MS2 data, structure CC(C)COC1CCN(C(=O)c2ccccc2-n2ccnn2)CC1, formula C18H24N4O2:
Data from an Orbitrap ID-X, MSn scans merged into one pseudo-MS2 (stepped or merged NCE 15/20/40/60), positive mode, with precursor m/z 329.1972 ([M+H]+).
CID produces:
{56.0495, 7} = C3H6N+
{57.0698, 24} = C4H9+
{63.0229, 7} = C5H3+
{84.0807, 21} = C5H10N+
{89.0385, 31} = C7H5+
{116.0495, 53} = C8H6N+
{118.0651, 7} = C8H8N+
{128.0706, 7} = C6H10NO2+
{134.0601, 35} = C8H8NO+
{144.0444, 19} = C9H6NO+
{146.0600, 40} = C9H8NO+
{162.0550, 18}
{172.0507, 21} = C9H6N3O+
{227.1180, 21}
{301.1915, 100}
{329.1978, 7} = C18H25N4O2+
